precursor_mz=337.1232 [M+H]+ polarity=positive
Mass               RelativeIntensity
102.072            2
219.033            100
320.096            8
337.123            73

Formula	C16H18ClFN4O
Rdbe	9
Groups	amide; secondary amine; benzene ring; pyrrolidine; pyrazole; aryl chloride
Smiles	Cn1cc(C(=O)NCC2CC(F)CN2)c(-c2ccccc2Cl)n1
Name	3-(2-chlorophenyl)-N-{[(2S,4S)-4-fluoropyrrolidin-2-yl]methyl}-1-methyl-1H-pyrazole-4-carboxamide
Instrument	Bruker timsTOF Pro 2
Collision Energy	20 eV
Ccs	176.8
